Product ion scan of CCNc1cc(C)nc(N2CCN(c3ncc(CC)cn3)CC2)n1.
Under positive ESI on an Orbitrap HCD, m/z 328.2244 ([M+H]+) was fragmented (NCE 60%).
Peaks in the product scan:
strong (>30%): 150.103 [C8H12N3+] 179.129 [C9H15N4+]
medium (5-30%): 135.079 [C7H9N3+] 136.087 [C7H10N3+] 151.098 [C7H11N4+] 176.118 [C10H14N3+] 205.145 [C11H17N4+]
weak (<5%): 83.060 [C4H7N2+]
